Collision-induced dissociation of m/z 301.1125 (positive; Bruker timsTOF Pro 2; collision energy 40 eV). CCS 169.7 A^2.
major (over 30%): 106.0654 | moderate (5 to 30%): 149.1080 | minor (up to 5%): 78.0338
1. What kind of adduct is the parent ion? [M+H]+
2. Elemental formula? C15H16N4OS
3. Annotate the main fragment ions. 149.1080 C9H13N2+, 106.0654 C7H8N+, 78.0338 C5H4N+
4. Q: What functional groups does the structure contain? tertiary amine; pyridine; thiophene
5. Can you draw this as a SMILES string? CC(c1ccccn1)N(C)Cc1nnc(-c2cccs2)o1
